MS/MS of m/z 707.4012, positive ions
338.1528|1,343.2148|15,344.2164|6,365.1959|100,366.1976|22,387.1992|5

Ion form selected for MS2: [2M+Na]+. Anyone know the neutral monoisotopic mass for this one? 342.2056. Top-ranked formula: C19H26N4O2. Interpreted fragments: 365.1959 C19H26N4NaO2+. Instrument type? Bruker timsTOF Pro 2. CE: 20 eV. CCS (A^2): 260.8.
